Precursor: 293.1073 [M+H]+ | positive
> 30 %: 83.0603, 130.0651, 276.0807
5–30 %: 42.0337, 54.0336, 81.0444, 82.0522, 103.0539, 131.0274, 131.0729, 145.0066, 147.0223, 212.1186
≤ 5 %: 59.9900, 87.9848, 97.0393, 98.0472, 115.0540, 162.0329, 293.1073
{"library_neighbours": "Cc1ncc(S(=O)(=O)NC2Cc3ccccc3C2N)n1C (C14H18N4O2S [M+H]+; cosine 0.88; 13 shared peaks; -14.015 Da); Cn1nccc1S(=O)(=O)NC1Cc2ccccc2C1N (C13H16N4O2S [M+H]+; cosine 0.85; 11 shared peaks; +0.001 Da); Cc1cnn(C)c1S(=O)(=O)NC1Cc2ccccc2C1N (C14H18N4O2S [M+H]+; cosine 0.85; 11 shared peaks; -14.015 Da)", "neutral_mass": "292.0994", "candidate_formulas": "C9H19ClF2N2O4 (-0.4 ppm), C8H19F3N4S2 (-1.0 ppm), C13H16N4O2S (+2.1 ppm), C10H20ClF3N2S (+4.3 ppm); 20 CHNOPSFCl formulas within 5 ppm", "formula": "C13H16N4O2S", "fragments": "276.0807 C13H14N3O2S+, 130.0651 C9H8N+, 83.0603 C4H7N2+", "smiles": "Cn1cnc(S(=O)(=O)NC2Cc3ccccc3C2N)c1", "instrument": "Orbitrap ID-X", "collision_energy": "NCE 15/20/60 merged"}
